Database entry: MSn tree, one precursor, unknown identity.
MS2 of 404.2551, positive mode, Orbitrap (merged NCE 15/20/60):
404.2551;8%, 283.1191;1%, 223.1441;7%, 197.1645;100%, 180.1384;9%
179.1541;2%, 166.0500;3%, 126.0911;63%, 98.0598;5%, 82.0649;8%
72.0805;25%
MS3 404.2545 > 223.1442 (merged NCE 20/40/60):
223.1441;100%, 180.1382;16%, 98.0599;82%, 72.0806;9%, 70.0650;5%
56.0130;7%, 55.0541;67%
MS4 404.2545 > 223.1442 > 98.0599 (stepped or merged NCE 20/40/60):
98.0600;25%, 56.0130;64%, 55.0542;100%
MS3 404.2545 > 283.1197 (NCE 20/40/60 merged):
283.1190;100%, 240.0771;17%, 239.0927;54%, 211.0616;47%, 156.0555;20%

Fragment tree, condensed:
C22H34N3O4+ -(C10H15NO2)-> C12H19N2O2+ -(C7H11NO)-> C5H8NO+
{"adduct": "[M+H]+", "formula": "C22H33N3O4", "smiles": "Cc1[nH]c(C(=O)N2CCC(CC(=O)N3CCCC3)CC2)c(C)c1C(=O)OC(C)C", "name": "PROPAN-2-YL 2,4-DIMETHYL-5-{4-[2-OXO-2-(PYRROLIDIN-1-YL)ETHYL]PIPERIDINE-1-CARBONYL}-1H-PYRROLE-3-CARBOXYLATE"}
